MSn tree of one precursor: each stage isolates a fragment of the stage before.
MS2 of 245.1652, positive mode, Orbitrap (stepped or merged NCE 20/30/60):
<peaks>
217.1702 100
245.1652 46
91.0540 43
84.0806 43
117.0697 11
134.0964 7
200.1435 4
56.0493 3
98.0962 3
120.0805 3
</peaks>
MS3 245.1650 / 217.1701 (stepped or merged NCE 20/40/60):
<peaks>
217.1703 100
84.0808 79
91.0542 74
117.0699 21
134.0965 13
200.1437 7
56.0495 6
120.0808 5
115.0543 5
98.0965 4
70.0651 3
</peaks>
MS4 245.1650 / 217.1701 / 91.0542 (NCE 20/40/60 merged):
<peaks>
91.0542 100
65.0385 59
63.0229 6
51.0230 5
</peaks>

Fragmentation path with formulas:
C15H21N2O+, minus CO gives C14H21N2+, minus C7H14N2 gives C7H7+
ADDUCT	[M+H]+
FORMULA	C15H20N2O
CLASS	Carboxylic acids and derivatives / Amino acids, peptides, and analogues
SMILES	O=C1NC(Cc2ccccc2)CN2CCCCC12
NAME	Verruculotoxin
REPORTED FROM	Talaromyces verruculosus
